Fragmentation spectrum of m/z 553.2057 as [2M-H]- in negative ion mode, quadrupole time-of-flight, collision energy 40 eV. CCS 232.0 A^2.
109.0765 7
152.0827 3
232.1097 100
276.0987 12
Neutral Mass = 277.1063
Formula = C13H15N3O4
Groups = carboxylic acid, amide, furan, pyrazole
Smiles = CC(C)c1cc(C(=O)NCc2ccc(C(=O)O)o2)n[nH]1
